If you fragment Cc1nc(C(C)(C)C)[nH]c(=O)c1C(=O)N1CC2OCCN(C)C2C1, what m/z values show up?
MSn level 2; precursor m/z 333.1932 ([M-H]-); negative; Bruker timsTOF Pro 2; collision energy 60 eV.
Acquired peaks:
77.0140: 3 <C4HN2->, 79.0290: 37 <C4H3N2->, 107.0244: 2 <C5H3N2O->, 122.0478: 3 <C6H6N2O->, 123.0568: 6 <C6H7N2O->, 136.1002: 100 <C8H12N2->, 149.0713: 3 <C8H9N2O->, 163.0876: 16 <C9H11N2O->
164.0948: 49 <C9H12N2O->, 165.1034: 81 <C9H13N2O->, 178.1116: 29, 190.0984: 7 <C10H12N3O->, 191.0828: 38 <C10H11N2O2->, 206.0933: 2 <C10H12N3O2->, 208.1084: 8 <C10H14N3O2->, 258.1225: 2 <C14H16N3O2->
260.1406: 4 <C14H18N3O2->, 269.1400: 2 <C15H17N4O->, 287.1527: 3 <C15H19N4O2->, 317.1629: 2 <C16H21N4O3->
CCS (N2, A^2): 188.2
